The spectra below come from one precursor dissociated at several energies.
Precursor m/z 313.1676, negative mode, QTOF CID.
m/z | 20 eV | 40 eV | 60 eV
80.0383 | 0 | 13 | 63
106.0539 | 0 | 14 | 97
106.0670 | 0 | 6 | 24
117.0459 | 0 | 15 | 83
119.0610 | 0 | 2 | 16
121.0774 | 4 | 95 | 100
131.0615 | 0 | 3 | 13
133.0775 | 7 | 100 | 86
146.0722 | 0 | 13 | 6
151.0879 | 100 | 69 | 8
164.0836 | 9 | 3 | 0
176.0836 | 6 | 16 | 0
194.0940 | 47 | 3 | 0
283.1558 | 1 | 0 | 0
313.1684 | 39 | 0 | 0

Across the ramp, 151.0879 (C8H11N2O-) is the base peak at the low end and 121.0774 (C7H9N2-) at the high end.
adduct: [M-H]-
fragments: 194.0940 C9H12N3O2-, 176.0836 C9H10N3O-, 151.0879 C8H11N2O-, 146.0722 C8H8N3-, 133.0775 C8H9N2-, 131.0615 C8H7N2-, 121.0774 C7H9N2-, 119.0610 C7H7N2-
formula: C17H22N4O2
smiles: Cc1cccnc1CCNC(=O)C1CCCOC1c1ncc[nH]1
